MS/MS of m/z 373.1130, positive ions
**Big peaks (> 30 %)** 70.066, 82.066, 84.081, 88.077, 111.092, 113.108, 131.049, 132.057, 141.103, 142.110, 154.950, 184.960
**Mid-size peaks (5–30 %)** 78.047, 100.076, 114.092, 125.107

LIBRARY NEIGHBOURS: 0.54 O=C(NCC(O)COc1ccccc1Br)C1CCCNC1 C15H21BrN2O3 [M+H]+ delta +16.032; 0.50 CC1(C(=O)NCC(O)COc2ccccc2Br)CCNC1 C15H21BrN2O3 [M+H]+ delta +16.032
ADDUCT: [M+H]+
FORMULA: C16H25BrN2O3
FRAGMENTS: 154.950 C6H4Br+; 141.103 C7H13N2O+; 132.057 C9H8O+; 131.049 C9H7O+; 111.092 C6H11N2+; 88.077 C4H10NO+; 84.081 C5H10N+; 70.066 C4H8N+
GROUPS: alcohol, tertiary amine, benzene ring, piperazine, aryl bromide
SMILES: CC1CN(CC(O)COc2cccc(Br)c2)CCN1CCO
INSTRUMENT: Bruker timsTOF Pro 2
COLLISION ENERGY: 60 eV
CCS: 180.2
